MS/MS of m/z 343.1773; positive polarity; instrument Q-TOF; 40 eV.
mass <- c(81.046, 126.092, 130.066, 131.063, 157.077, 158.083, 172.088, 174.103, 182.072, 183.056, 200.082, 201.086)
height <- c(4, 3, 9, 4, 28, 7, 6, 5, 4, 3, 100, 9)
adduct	[M+H]+
formula	C18H22N4O3
smiles	Cc1nn(-c2ccccc2)cc1NC(=O)NC1CCC(C(=O)O)CC1
